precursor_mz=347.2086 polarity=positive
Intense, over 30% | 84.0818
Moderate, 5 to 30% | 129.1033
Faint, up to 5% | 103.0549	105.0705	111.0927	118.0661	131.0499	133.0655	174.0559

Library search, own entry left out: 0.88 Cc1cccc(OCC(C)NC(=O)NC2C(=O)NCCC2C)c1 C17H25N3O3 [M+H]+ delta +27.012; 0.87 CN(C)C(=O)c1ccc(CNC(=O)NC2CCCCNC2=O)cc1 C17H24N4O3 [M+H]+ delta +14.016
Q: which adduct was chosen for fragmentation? [M+H]+
What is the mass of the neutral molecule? 346.2005
Which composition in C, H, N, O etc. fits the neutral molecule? C18H26N4O3
For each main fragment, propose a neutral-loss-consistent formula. 129.1033 C6H13N2O+, 103.0549 C8H7+, 84.0818 C5H10N+
Elucidated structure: CN(C)C(=O)c1cccc(CCNC(=O)NC2CCCCNC2=O)c1
Instrument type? Bruker timsTOF Pro 2
CE: 60 eV
CCS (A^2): 180.9
